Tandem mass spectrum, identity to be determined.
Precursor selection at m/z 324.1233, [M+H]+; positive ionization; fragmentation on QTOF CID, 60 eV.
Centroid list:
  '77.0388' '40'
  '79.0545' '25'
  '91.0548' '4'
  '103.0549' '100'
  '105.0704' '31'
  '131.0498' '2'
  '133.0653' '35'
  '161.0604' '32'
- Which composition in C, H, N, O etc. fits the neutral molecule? C19H17NO4
- Substructure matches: carboxylic acid, amide, benzene ring
- Proposed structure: O=C(O)C1CN(C(=O)c2ccc3c(c2)CCOC3)c2ccccc21
